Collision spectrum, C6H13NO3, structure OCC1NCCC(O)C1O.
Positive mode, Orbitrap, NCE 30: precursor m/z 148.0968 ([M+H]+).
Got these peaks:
71.0490 250 C4H7O+
82.0649 159 C5H8N+
84.0806 208 C5H10N+
86.0599 999 C4H8NO+
94.0650 150 C6H8N+
112.0756 515 C6H10NO+
130.0862 664 C6H12NO2+
148.0969 626 C6H14NO3+
